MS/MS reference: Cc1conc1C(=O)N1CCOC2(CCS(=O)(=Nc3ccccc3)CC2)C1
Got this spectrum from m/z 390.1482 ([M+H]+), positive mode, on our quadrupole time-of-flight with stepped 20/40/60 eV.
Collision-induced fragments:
65.039 / 46 C5H5+
77.039 / 25 C6H5+
79.055 / 54 C6H7+
92.050 / 723 C6H6N+
108.045 / 74 C6H6NO+
110.024 / 22 C5H4NO2+
113.042 / 181
153.066 / 164 C7H9N2O2+
283.112 / 243
298.098 / 65
390.148 / 999 C19H24N3O4S+
CCS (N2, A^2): 192.5
